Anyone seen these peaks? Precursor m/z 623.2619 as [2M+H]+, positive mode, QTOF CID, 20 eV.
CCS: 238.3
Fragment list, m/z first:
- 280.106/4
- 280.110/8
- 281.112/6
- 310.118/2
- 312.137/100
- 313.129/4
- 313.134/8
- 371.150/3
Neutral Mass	311.1270
Formula	C17H17N3O3
